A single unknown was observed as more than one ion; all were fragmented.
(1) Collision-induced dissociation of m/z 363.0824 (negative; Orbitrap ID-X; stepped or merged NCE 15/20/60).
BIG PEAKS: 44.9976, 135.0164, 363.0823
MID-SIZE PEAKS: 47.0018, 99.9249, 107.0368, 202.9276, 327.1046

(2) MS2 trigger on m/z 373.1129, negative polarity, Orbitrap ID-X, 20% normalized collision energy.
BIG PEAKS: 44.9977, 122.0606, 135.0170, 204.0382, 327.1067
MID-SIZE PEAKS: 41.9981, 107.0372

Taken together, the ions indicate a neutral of 328.1130 from 363.0824 as [M+Cl]-; 328.1147 from 373.1129 as [M+HCOO]-.
- Which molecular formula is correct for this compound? C14H15F3N4O2
- Interpreted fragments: from the [M+HCOO]- precursor, 327.1067 C14H14F3N4O2-; 135.0170 C4H2F3N2-; 122.0606 C7H8NO-; 41.9981 CNO-
- Report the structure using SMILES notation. COc1cccc(NC(=O)NCCn2ccc(C(F)(F)F)n2)c1
